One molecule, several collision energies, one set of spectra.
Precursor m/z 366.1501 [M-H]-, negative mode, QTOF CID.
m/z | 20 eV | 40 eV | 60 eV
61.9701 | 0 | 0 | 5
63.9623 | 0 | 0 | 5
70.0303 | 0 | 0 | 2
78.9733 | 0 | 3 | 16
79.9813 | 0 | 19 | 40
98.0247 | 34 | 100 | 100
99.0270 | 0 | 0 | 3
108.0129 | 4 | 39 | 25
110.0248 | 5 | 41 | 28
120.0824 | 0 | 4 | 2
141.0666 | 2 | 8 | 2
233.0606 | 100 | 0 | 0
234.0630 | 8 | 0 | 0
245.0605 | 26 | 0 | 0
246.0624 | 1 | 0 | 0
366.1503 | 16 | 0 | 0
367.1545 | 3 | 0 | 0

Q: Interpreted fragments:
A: 110.0248 C5H4NO2-; 108.0129 C2H6NO2S-; 98.0247 C4H4NO2-; 79.9813 H2NO2S-; 78.9733 HNO2S-
Q: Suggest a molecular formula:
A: C17H25N3O4S
Q: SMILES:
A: CCS(=O)(=O)NCCNC(=O)C1CC(=O)N(c2cccc(C)c2C)C1
Q: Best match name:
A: 1-(2,3-dimethylphenyl)-N-(2-ethanesulfonamidoethyl)-5-oxopyrrolidine-3-carboxamide
